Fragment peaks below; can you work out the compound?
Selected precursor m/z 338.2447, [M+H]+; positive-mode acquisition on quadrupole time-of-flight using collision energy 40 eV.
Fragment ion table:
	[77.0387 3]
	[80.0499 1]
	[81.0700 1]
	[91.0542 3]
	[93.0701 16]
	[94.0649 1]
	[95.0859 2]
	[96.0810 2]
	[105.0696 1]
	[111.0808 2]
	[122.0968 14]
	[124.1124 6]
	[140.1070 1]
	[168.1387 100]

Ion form [M+H]+; neutral M computed as 338.2447 - 1.0073 = 337.2374.
There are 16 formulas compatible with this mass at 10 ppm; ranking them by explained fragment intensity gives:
C18H31N3O3 +2.6 ppm, 100%
C16H28FN7 -4.7 ppm, 100%
C23H31NO -9.3 ppm, 100%
Candidates C18H31N3O3 and C16H28FN7 explain the spectrum equally; C18H31N3O3 is correct (+2.6 ppm, RDBE 5).
Interpreting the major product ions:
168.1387 C10H18NO+, loss of C8H14N2O2
124.1124 C8H14N+, loss of C10H18N2O3
122.0968 C8H12N+, loss of C10H20N2O3
93.0701 C7H9+, loss of C11H23N3O3
91.0542 C7H7+, loss of C11H25N3O3
Output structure CCOC1CC2(CCN(CC(=O)N3CCCC(NC(C)=O)C3)C2)C1, formula C18H31N3O3.
